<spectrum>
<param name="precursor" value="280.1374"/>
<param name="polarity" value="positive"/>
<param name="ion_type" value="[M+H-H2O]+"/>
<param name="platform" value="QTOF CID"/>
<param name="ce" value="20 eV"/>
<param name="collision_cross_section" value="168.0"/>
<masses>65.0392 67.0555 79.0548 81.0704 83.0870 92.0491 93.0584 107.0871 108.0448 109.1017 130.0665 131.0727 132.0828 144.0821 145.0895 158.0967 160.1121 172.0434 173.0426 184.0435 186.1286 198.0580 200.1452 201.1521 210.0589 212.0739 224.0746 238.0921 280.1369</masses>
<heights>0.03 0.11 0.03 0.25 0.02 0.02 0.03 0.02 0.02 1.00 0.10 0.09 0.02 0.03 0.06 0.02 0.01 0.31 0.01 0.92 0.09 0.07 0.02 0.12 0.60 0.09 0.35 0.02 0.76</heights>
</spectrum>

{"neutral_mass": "297.1399", "formula": "C15H23NO3S", "groups": "alcohol, aniline nitrogen, benzene ring", "smiles": "CC(C)C(O)C1(CNc2ccccc2S(C)(=O)=O)CC1"}
